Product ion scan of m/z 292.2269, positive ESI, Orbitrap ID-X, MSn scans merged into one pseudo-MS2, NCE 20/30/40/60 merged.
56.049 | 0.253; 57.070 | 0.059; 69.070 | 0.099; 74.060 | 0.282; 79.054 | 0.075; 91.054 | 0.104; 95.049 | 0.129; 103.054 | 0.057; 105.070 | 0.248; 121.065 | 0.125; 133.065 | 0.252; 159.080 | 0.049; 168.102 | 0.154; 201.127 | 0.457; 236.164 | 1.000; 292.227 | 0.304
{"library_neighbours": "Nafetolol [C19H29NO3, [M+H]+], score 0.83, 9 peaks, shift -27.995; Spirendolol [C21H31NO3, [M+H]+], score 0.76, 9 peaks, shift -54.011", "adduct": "[M+H]+", "formula": "C18H29NO2", "precursor_ion": "C18H30NO2+", "neutral_losses": "C4H8 (butene) to 236.164", "diagnostic_ions": "91.054 = benzyl/tropylium", "class": "Benzenoids > Phenol ethers", "name": "penbutolol", "smiles": "CC(C)(C)NCC(O)COc1ccccc1C1CCCC1"}
